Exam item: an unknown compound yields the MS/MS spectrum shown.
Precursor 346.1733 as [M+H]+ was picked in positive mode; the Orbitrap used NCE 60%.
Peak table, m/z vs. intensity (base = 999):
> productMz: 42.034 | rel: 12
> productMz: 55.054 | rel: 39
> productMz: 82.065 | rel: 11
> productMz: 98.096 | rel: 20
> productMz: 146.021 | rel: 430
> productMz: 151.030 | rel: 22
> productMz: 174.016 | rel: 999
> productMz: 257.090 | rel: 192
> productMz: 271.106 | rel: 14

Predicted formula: C16H22F3N3O2. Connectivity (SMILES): CC1CN(C(=O)c2ccncc2C(F)(F)F)CCN1CC(C)(C)O.
